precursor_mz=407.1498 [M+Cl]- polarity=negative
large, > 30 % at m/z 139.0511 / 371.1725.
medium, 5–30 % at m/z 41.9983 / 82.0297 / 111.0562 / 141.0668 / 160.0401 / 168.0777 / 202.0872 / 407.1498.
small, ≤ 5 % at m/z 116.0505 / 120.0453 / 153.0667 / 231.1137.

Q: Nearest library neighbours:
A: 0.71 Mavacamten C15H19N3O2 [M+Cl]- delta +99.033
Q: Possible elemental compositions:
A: C16H25FN4O5 (-1.3 ppm), C19H24N4O4 (+1.7 ppm), C17H32ClF2O2P (+2.0 ppm), C11H28N6O6S (+3.5 ppm); 35 CHNOPSFCl formulas within 5 ppm
Q: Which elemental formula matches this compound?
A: C19H24N4O4
Q: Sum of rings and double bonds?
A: 10
Q: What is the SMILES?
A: Cn1c(=O)cc(CNC(=O)C(NC(=O)c2ccccc2)C(C)C)n(C)c1=O
Q: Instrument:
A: Orbitrap ID-X, MSn scans merged into one pseudo-MS2
Q: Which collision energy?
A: merged NCE 15/20/40/60
